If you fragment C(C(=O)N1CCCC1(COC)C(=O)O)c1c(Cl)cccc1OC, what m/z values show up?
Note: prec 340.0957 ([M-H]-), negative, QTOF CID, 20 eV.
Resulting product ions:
{158.083, 100}
{181.006, 14}
{264.080, 8}
{340.096, 5}
CCS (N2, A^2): 176.1
